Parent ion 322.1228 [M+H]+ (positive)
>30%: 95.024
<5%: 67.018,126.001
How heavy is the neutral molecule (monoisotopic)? 321.1147
Formula: C15H19N3O3S
What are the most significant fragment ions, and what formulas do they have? 95.024 C4H3N2O+
Detected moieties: ester; amide; methoxy; thiophene; pyrazole
Enter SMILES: c1cn(C(CC)CC)nc1C(=O)Nc1ccc(C(=O)OC)s1
Instrument: Bruker timsTOF Pro 2
Energy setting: 60 eV
Collision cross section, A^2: 180.3
